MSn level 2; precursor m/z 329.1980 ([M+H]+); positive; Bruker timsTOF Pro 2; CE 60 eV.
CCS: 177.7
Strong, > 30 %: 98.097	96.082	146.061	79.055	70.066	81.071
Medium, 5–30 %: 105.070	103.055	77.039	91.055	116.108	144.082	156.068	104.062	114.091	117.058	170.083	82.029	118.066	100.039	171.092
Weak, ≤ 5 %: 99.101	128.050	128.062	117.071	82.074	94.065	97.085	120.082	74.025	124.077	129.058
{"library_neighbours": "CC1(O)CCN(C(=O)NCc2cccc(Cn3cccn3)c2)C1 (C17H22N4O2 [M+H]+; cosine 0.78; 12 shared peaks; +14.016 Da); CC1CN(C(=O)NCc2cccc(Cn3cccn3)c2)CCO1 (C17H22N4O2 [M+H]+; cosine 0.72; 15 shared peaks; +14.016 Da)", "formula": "C18H24N4O2", "fragments": "146.061 C9H8NO+, 98.097 C6H12N+, 96.082 C6H10N+, 79.055 C6H7+, 70.066 C4H8N+", "smiles": "CC1CC(O)CCN1C(=O)NCc1cccc(Cn2cccn2)c1"}
